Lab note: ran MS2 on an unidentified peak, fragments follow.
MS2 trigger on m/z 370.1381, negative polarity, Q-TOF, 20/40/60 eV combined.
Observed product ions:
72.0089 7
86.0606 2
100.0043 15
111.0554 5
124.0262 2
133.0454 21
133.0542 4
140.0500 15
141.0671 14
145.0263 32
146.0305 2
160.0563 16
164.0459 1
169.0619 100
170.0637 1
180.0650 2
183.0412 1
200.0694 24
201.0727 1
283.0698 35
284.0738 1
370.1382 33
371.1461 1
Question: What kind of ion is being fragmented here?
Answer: [M-H]-
Question: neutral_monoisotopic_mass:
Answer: 371.1457
Question: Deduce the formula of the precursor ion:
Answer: C17H19F3N3O3-
Question: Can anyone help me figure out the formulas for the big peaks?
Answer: 283.0698 C13H10F3N2O2-; 169.0619 C7H9N2O3-; 145.0263 C7H4F3-
Question: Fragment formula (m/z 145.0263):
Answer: C7H4F3-
Question: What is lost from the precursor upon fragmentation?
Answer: C4H9NO (morpholine) to 283.0698
Question: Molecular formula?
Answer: C17H20F3N3O3
Question: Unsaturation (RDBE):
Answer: 8
Question: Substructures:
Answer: amide; urea; benzene ring; morpholine; trifluoromethyl
Question: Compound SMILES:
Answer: N1(C(=O)CNC(=O)NC2CC2c2ccccc2C(F)(F)F)CCOCC1
Question: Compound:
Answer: 1-[2-(morpholin-4-yl)-2-oxoethyl]-3-{2-[2-(trifluoromethyl)phenyl]cyclopropyl}urea
